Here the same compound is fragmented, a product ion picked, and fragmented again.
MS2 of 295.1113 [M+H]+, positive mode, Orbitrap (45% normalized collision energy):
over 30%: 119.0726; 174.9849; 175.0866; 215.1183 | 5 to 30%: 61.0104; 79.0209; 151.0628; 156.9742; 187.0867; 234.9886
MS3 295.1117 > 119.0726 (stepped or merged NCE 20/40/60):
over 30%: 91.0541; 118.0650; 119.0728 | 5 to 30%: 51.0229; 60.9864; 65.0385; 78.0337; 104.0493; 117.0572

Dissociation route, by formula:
C14H19N2O3S+ -(C6H10NO3S)-> C8H9N+
1. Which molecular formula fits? C14H18N2O3S
2. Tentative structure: CS(=O)(=O)C1CCN(C(=O)c2ccnc(C3CC3)c2)C1
